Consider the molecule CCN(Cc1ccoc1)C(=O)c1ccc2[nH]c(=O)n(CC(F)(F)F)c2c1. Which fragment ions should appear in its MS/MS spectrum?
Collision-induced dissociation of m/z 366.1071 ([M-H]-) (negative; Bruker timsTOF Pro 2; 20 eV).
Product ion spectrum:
298.0992:6[C16H13FN3O2-] 326.0939:2[C17H13FN3O3-] 346.1006:100[C17H14F2N3O3-] 366.1067:55[C17H15F3N3O3-]
CCS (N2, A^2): 183.1
